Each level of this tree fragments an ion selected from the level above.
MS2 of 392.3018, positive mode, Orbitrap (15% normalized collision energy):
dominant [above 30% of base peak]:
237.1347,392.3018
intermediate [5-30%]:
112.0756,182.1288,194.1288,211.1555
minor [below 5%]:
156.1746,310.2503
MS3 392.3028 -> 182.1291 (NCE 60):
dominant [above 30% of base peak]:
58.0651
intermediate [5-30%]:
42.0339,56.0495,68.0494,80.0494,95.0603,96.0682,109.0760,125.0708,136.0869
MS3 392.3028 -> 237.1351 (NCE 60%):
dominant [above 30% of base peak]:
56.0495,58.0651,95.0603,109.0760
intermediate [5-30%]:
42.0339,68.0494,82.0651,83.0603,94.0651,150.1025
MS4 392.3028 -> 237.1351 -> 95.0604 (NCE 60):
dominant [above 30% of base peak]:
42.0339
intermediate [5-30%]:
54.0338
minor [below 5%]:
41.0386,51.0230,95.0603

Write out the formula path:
C21H38N5O2+ -(C12H22N2O)-> C9H16N3O+
C21H38N5O2+ -(C10H21N)-> C11H17N4O2+ -(C6H10N2O2)-> C5H7N2+
{"adduct": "[M+H]+", "formula": "C21H37N5O2", "smiles": "c1(C2C(CNC(=O)NC3CCC(CC)(CC)CC3)OCCN2C)cnn(C)c1"}
